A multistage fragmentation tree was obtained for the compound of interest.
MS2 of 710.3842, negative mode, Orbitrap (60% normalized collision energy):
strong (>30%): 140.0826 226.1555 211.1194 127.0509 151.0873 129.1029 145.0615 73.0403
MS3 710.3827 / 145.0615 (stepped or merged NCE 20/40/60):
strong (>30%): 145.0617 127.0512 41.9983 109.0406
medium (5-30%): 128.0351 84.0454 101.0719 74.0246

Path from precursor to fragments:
C31H52N9O10-, minus C26H43N7O7 gives C5H9N2O3-
Q: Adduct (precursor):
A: [M-H]-
Q: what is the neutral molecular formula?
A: C31H53N9O10
Q: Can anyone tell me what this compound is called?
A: Gplgiagq
Q: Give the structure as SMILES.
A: CCC(C)C(NC(=O)CNC(=O)C(CC(C)C)NC(=O)C1CCCN1C(=O)CN)C(=O)NC(C)C(=O)NCC(=O)NC(CCC(N)=O)C(=O)O
